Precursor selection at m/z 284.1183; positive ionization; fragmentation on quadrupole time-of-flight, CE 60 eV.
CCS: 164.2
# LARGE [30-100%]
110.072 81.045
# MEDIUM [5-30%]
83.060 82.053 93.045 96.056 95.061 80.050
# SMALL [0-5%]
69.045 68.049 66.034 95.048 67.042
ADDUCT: [M+H]+
FORMULA: C11H17N5O2S
SMILES: CC(C)n1cc(S(=O)(=O)N(C)c2ccn(C)n2)cn1
